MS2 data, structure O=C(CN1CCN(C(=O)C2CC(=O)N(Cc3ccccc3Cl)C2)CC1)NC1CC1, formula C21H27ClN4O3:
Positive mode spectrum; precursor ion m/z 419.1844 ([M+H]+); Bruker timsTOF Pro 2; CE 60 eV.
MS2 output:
strong (>30%): 125.0155 [C7H6Cl+]
medium (5-30%): 99.0916 [C5H11N2+] 127.0869 [C6H11N2O+] 153.1022 [C8H13N2O+] 181.0970 [C9H13N2O2+]
weak (<5%): 70.0649 [C4H8N+] 82.0653 [C5H8N+] 84.0676 [C4H8N2+] 89.0387 [C7H5+] 97.0761 [C5H9N2+] 98.0600 [C5H8NO+] 98.0837 [C5H10N2+] 124.0759 [C7H10NO+] 126.0558 [C6H8NO2+]
CCS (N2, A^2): 196.1
